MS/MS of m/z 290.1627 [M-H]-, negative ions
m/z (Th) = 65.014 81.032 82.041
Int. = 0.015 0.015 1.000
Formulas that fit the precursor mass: C14H21N5O2 (+1.6 ppm), C11H22FN5O3 (-2.4 ppm), C13H25NO6 (+6.1 ppm); 9 CHNOPSFCl formulas within 10 ppm
Provide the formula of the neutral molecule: C14H21N5O2
Functional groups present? urea, pyrazole
Suggested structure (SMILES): Cc1noc(C)c1CNC(=O)Nc1ccnn1CCCC
Instrument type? Bruker timsTOF Pro 2
Collision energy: 60 eV
Collision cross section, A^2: 174.3
